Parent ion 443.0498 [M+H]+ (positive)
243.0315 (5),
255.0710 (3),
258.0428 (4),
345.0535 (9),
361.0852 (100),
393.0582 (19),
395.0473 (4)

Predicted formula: C21H16Cl2N4OS
Peak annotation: 395.0473 C20H13Cl2N4O+, 393.0582 C20H14ClN4OS+, 361.0852 C20H14ClN4O+, 345.0535 C19H10ClN4O+
So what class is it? Organoheterocyclic compounds > Pyridines and derivatives > Phenylpyridines
Elucidated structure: CSc1cccc(Nc2ncc3cc(-c4c(Cl)cccc4Cl)c(=O)n(C)c3n2)c1
Instrument: Orbitrap ID-X
Energy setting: NCE 60%
